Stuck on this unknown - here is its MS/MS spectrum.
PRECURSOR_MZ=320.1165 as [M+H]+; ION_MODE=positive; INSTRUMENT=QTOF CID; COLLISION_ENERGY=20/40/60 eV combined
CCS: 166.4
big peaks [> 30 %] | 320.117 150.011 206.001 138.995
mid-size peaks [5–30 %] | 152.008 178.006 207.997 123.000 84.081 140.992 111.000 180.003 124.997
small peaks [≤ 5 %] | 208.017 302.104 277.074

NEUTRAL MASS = 319.1088
PRECURSOR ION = C16H19ClN3O2+
FORMULA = C16H18ClN3O2
GROUPS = amide; secondary amine; benzene ring; pyrrolidine; aryl chloride
SMILES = c1(-c2ocnc2C(=O)N2CCC(CNC)C2)ccccc1Cl
